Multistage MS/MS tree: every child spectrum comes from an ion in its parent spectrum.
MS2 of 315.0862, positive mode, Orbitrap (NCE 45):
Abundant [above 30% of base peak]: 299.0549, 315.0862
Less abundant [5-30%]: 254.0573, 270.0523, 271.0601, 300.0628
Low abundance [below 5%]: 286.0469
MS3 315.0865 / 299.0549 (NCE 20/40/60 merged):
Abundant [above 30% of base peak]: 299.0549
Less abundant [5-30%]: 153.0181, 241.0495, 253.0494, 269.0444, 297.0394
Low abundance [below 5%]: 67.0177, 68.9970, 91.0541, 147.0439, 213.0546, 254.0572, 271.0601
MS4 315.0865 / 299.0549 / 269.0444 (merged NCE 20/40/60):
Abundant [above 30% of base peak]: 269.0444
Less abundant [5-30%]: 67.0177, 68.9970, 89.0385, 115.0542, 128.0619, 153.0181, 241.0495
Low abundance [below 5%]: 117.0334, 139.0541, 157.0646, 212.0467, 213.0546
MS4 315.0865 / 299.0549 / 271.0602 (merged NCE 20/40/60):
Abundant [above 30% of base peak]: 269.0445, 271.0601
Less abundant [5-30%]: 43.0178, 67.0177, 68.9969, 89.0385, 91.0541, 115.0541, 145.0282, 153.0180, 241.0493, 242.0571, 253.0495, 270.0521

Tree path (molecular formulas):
C17H15O6+, minus CH4 gives C16H11O6+, minus CH2O gives C15H9O5+
C17H15O6+, minus CH4 gives C16H11O6+, minus CO gives C15H11O5+
Adduct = [M+H]+
Formula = C17H14O6
Np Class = Shikimates and Phenylpropanoids / Flavonoids / Flavones
Smiles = c1cc(-c2cc(=O)c3c(O)cc(OC)cc3o2)cc(OC)c1O
Name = Velutin
